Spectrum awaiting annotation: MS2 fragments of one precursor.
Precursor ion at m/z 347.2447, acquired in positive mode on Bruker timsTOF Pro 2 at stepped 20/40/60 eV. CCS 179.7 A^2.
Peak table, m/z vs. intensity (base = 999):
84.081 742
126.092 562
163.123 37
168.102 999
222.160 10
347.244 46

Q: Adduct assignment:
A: [M+H]+
Q: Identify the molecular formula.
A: C19H30N4O2
Q: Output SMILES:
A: CC(=O)N1CCCCC1CC(=O)N1CCCC1c1c(C)nn(C)c1C
